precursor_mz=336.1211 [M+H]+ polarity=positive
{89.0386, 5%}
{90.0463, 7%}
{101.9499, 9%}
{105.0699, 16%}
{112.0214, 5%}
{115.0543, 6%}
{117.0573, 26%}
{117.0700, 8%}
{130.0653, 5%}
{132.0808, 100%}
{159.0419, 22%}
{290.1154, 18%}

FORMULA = C18H16F3NO2
FRAGMENTS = 159.0419 C8H6F3+, 132.0808 C9H10N+, 117.0573 C8H7N+
SMILES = OC(C(=O)N1CCc2ccccc2C1)c1cccc(C(F)(F)F)c1
INSTRUMENT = Orbitrap ID-X, MSn scans merged into one pseudo-MS2
COLLISION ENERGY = stepped or merged NCE 20/30/40/60
